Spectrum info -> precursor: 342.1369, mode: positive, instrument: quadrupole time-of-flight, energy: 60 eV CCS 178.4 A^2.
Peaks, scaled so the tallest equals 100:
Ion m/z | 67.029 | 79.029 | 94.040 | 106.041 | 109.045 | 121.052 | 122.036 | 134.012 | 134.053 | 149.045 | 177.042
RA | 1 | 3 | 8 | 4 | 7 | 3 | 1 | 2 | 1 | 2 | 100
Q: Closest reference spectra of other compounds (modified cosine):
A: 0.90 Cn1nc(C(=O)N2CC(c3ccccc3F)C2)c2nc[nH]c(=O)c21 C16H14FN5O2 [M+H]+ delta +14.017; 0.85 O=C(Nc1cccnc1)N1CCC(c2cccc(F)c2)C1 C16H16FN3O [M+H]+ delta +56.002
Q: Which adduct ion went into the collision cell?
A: [M+H]+
Q: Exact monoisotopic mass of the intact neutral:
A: 341.1288
Q: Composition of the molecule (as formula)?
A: C17H16FN5O2
Q: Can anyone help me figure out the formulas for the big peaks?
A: 177.042 C7H5N4O2+; 109.045 C7H6F+
Q: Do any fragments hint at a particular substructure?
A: 109.045 = fluorobenzyl
Q: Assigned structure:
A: Cn1nc(C(=O)N2CC(C)(c3ccccc3F)C2)c2nc[nH]c(=O)c21
